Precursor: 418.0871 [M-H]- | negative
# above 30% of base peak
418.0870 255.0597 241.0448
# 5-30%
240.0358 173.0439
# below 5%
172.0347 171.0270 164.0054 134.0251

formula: C22H17N3O4S
precursor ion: C22H16N3O4S-
fragments: 255.0597 C14H11N2OS-, 241.0448 C13H9N2OS-, 134.0251 C7H4NO2-
rdbe: 16
groups: amide; benzene ring; thiophene; pyrimidine
smiles: Cc1sc2ncn(CC(=O)Nc3ccc4c(c3)OCO4)c(=O)c2c1-c1ccccc1
instrument: Bruker timsTOF Pro 2
collision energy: stepped 20/40/60 eV
ccs: 208.8
